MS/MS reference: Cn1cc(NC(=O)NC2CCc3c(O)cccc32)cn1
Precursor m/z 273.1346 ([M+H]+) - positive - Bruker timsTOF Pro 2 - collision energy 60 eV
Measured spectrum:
mz	Int. %
69.046	15
77.039	59
79.055	46
81.045	15
82.053	11
96.056	11
103.055	50
105.070	100
107.050	12
115.054	29
124.051	42
133.065	33
Ion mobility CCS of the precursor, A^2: 169.5
